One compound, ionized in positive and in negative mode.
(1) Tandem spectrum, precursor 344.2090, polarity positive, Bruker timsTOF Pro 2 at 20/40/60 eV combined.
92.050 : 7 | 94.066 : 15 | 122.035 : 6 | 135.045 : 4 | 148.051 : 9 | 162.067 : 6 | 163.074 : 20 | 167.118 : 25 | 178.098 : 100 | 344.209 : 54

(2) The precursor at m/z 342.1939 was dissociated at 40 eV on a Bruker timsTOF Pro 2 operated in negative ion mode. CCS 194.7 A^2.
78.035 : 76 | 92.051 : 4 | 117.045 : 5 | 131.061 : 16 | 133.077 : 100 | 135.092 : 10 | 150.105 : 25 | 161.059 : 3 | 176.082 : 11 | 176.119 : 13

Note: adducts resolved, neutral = 343.2017 from 344.2090 as [M+H]+; 343.2012 from 342.1939 as [M-H]-.
1. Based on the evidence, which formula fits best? C18H25N5O2
2. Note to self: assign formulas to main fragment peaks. from the [M+H]+ precursor, 178.098 C9H12N3O+; 167.118 C9H15N2O+; 148.051 C7H6N3O+; 94.066 C6H8N+; 92.050 C6H6N+
3. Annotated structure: COCCN(Cc1cccnc1)C(=O)Nc1cnc(C(C)(C)C)nc1
